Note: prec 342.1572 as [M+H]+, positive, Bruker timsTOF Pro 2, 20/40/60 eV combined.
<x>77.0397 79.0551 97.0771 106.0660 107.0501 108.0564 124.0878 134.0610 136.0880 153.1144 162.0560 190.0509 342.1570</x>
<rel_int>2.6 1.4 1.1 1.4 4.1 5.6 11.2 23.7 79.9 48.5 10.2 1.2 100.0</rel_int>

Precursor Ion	C17H20N5O3+
Diagnostic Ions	77.0397 = phenyl
Formula	C17H19N5O3
Rdbe	11
Smiles	O=C(CN1C(=O)COc2ccccc21)NCCc1nnc2n1CCC2
